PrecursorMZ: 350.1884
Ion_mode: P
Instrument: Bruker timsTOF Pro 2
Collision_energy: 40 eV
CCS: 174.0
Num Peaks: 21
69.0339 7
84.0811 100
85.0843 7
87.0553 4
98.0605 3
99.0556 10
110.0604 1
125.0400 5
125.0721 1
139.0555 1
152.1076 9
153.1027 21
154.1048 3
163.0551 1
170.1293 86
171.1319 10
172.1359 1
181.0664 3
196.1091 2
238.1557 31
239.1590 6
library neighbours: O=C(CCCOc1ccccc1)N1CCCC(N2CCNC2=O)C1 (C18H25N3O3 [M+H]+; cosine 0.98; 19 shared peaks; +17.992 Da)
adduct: [M+H]+
candidate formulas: C18H24FN3O3 (+2.7 ppm), C10H23N9O5 (-3.1 ppm), C11H27N9S2 (-5.6 ppm); 39 CHNOPSFCl formulas within 10 ppm
formula: C18H24FN3O3
fragments: 170.1293 C8H16N3O+, 153.1027 C8H13N2O+, 99.0556 C4H7N2O+, 84.0811 C5H10N+, 69.0339 C4H5O+
smiles: C1(N2CCNC2=O)CCCN(C(=O)CCCOc2ccc(F)cc2)C1
